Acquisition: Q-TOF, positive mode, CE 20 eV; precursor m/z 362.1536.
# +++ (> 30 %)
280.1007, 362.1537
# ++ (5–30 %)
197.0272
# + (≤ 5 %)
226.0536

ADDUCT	[M+H]+
FORMULA	C18H23N3O3S
SMILES	Cc1cnn(C2CCCN(S(=O)(=O)c3ccc4c(c3)CCCO4)C2)c1
NAME	1-(3,4-dihydro-2H-1-benzopyran-6-sulfonyl)-3-(4-methyl-1H-pyrazol-1-yl)piperidine
